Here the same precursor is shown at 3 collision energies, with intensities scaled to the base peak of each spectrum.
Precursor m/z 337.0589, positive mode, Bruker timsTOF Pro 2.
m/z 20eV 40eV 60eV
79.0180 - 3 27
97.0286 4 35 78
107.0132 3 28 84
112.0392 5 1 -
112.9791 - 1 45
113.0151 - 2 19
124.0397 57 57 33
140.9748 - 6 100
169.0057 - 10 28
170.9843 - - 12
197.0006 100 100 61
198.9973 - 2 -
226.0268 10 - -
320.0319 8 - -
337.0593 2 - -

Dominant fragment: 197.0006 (C9H6ClO3+) at low energy, 140.9748 (C6H2ClO2+) at high energy.
{"adduct": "[M+H]+", "formula": "C15H13ClN2O5", "smiles": "NC(=O)c1coc(CNC(=O)c2cc(Cl)c3c(c2)OCCO3)c1"}
